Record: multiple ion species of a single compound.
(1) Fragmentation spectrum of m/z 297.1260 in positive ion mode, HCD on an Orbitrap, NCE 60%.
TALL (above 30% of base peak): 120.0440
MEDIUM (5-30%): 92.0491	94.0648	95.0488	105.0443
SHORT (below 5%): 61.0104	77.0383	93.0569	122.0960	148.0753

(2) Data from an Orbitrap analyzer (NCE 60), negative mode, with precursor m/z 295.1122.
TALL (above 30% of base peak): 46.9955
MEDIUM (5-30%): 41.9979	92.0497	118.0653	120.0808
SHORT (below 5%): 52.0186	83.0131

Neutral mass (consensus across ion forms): 296.1187 from 297.1260 as [M+H]+; 296.1195 from 295.1122 as [M-H]-
1. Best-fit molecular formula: C14H20N2O3S
2. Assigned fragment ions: from the [M-H]- precursor, 46.9955 CH3S-; 41.9979 CNO-
3. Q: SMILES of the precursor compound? CCN(C(=O)NC(CCSC)C(=O)O)c1ccccc1
